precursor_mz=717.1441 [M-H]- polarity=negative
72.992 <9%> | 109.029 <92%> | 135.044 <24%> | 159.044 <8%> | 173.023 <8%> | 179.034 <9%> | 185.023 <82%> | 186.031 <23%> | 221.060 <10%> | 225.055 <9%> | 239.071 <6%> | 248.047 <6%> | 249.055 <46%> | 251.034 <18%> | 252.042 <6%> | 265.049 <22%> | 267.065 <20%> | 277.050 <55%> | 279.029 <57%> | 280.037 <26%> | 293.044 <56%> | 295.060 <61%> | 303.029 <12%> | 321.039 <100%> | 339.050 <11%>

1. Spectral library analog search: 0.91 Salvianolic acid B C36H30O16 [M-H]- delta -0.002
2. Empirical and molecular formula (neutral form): C36H30O16
3. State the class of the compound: Phenylpropanoids and polyketides / Stilbenes
4. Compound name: Salvianolic acid E
5. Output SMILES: O=C(C=Cc1ccc(O)c(O)c1C(=Cc1ccc(O)c(O)c1)C(=O)OC(Cc1ccc(O)c(O)c1)C(=O)O)OC(Cc1ccc(O)c(O)c1)C(=O)O
6. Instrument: Orbitrap ID-X
7. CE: NCE 60%
